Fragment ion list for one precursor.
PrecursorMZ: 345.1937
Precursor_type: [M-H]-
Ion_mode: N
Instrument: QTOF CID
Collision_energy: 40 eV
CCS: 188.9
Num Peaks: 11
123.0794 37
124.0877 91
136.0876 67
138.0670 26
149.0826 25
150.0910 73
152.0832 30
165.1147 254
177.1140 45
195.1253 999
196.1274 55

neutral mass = 346.2005
formula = C18H26N4O3
smiles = CC(C(=O)N1CCOC(c2nc(C(C)C)n[nH]2)C1)c1cc(C)oc1C
name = 2-(2,5-dimethylfuran-3-yl)-1-{2-[3-(propan-2-yl)-1H-1,2,4-triazol-5-yl]morpholin-4-yl}propan-1-one
